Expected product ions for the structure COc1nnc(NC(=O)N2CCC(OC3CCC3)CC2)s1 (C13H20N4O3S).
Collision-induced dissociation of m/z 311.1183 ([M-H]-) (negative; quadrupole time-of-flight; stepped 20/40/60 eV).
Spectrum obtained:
# mz	Rel. Int. (%)	ion
96.020	5
150.068	38
194.094	39
222.125	100
296.095	62	C12H16N4O3S-
311.118	57	C13H19N4O3S-
